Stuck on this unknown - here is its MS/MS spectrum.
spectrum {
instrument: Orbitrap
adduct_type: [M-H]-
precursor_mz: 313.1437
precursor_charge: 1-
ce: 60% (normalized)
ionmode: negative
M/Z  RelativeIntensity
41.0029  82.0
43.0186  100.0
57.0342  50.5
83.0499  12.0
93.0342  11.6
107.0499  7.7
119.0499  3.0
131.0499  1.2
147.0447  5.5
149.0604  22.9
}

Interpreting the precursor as [M-H]- gives M = 313.1437 + 1.0073, i.e. 314.1510 Da.
5 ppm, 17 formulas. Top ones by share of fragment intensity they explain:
C14H23ClN4O2 +0.1 ppm, 100%
C13H23N4O3P +0.6 ppm, 100%
C19H22O4 -2.7 ppm, 100%
Result: C19H22O4 (-2.7 ppm, RDBE 9). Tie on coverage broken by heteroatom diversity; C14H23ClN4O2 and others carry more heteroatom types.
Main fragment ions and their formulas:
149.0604 C9H9O2-, loss of C10H12O2
147.0447 C9H7O2-, loss of C10H14O2
119.0499 C8H7O-, loss of C11H14O3
107.0499 C7H7O-, loss of C12H14O3
93.0342 C6H5O-, loss of C13H16O3
83.0499 C5H7O-, loss of C14H14O3
57.0342 C3H5O-, loss of C16H16O3
43.0186 C2H3O-, loss of C17H18O3
41.0029 C2HO-, loss of C17H20O3
Substructure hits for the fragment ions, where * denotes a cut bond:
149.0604 *C(=O)CCc1ccc(O)cc1
147.0447 *C(=O)CCc1ccc(O)cc1
Everything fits Platyphyllonol, C19H22O4, SMILES C(Cc1ccc(O)cc1)C(=O)CC(O)CCc1ccc(O)cc1.
NPClassifier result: Shikimates and Phenylpropanoids > Diarylheptanoids
